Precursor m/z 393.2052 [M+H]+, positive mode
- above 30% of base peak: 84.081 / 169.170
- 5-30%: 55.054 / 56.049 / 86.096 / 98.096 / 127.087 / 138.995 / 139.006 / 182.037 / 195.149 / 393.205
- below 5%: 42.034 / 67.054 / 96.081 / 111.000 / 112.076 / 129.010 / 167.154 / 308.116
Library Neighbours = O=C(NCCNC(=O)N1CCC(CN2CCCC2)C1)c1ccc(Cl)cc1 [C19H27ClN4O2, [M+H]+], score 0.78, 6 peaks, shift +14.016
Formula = C20H29ClN4O2
Precursor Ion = C20H30ClN4O2+
Fragments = 169.170 C10H21N2+, 84.081 C5H10N+, 56.049 C3H6N+
Diagnostic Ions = 84.081 = tetrahydropyridinium (piperidine type)
Rdbe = 8
Groups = amide, tertiary amine, urea, benzene ring, piperidine, pyrrolidine, aryl chloride
Smiles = O=C(NCCNC(=O)N1CCCC1CN1CCCCC1)c1ccccc1Cl
Instrument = Orbitrap ID-X, MSn scans merged into one pseudo-MS2
Collision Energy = NCE 20/30/40/60 merged
